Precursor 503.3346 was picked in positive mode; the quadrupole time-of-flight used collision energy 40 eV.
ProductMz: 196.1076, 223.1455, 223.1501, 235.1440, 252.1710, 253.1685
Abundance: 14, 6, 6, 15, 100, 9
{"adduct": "[2M+H]+", "neutral_mass": "251.1634", "formula": "C13H21N3O2", "fragments": "252.1710 C13H22N3O2+, 235.1440 C13H19N2O2+, 223.1455 C12H19N2O2+, 196.1076 C9H14N3O2+", "smiles": "C(C)C(C)c1cc(C(=O)N2CCC(CN)C2)on1", "name": "1-{1-[3-(butan-2-yl)-1,2-oxazole-5-carbonyl]pyrrolidin-3-yl}methanamine"}
